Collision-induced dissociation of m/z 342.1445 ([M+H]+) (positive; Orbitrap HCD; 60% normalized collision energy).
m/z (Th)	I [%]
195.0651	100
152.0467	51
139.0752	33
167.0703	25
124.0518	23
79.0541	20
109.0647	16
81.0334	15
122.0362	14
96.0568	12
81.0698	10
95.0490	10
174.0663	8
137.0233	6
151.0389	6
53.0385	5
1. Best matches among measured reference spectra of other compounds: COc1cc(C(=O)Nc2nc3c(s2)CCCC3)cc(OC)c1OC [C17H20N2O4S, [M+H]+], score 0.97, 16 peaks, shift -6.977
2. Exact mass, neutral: 341.1376
3. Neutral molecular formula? C18H19N3O4
4. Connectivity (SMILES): c1(OC)c(OC)cc(C(=O)Nc2nc3ccccc3n2C)cc1OC
